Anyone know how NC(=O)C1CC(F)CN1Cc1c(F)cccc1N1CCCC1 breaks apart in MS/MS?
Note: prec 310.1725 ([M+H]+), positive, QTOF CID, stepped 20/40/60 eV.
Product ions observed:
peaks <- data.frame(mass = c(109.045, 135.048, 136.056, 148.056, 176.087, 178.103),
  intensity = c(18, 4, 17, 2, 4, 100),
  annotation = c("C7H6F+", "C8H6FN+", "C8H7FN+", "C9H7FN+", "C11H11FN+", "C11H13FN+"))
Collision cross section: 163.3
